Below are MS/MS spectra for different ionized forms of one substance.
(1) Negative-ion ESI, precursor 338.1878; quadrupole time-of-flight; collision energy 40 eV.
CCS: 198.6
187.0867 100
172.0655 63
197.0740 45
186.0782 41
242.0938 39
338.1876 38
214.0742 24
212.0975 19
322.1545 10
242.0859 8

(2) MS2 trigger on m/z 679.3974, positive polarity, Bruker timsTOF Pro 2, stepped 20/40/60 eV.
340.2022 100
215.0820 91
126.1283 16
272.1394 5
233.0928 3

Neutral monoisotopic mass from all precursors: 339.1951 from 338.1878 as [M-H]-, 339.1951 from 679.3974 as [2M+H]+.
Formula	C20H25N3O2
Fragments	from the [M-H]- precursor, 242.0938 C13H12N3O2-, 214.0742 C12H10N2O2-, 197.0740 C12H9N2O-, 187.0867 C11H11N2O-, 172.0655 C10H8N2O-
Smiles	C1CC1N(C(=O)c1nc(-c2cccc(OC)c2)[nH]c1C)C1CCCC1
